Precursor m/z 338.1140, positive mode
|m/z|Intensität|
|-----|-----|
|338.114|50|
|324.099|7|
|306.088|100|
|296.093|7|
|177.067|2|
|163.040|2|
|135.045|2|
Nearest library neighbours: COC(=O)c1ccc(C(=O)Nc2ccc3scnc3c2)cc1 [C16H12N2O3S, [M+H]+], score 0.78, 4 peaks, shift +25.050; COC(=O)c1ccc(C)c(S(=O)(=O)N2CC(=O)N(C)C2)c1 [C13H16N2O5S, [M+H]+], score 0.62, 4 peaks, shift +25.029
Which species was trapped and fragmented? [M+H]+
Possible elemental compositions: C18H15N3O4 (+1.4 ppm), C12H21Cl2N5O2 (-1.5 ppm), C10H19F4N3O3S (-4.8 ppm), C10H17ClF5N5 (-7.5 ppm); 69 CHNOPSFCl formulas within 10 ppm
Give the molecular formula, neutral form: C18H15N3O4
Determine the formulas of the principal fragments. 324.099 C17H14N3O4+, 306.088 C17H12N3O3+
What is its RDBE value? 13
What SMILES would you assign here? COC(=O)c1ccc(C(=O)Nc2ccc(-c3nnco3)cc2C)cc1
Which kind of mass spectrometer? Bruker timsTOF Pro 2
Energy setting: 20 eV
Collision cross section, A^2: 188.4
